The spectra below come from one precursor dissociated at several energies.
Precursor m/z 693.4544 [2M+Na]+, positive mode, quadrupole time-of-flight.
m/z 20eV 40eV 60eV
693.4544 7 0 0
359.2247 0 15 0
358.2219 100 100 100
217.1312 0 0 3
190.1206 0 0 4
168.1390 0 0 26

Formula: C17H29N5O2
Smiles: C1CCC2(CCCN(Cc3nnnn3CC3CCOCC3)C2)OC1
